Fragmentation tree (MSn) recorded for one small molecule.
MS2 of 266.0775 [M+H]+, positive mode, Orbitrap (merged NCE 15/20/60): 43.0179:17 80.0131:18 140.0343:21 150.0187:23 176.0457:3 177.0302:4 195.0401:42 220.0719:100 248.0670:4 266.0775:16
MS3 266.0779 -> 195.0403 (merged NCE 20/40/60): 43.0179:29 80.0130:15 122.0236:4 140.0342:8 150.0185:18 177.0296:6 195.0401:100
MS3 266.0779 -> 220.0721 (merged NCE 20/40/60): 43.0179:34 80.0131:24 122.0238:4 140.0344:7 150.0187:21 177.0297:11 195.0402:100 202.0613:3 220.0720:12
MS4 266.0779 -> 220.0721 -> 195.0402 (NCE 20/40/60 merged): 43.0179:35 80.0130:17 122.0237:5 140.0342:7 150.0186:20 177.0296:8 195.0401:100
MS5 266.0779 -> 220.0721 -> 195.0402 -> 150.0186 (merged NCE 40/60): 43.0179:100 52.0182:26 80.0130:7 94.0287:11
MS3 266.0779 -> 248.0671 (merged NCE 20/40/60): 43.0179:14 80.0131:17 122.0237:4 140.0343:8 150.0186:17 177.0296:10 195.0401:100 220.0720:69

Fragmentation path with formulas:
C11H12N3O5+ -(CH2O2)-> C10H10N3O3+
C11H12N3O5+ -(H2O)-> C11H10N3O4+
Formula	C11H11N3O5
Smiles	Cc1oc2nc[nH]c(=O)c2c1C(=O)NC(C)C(=O)O
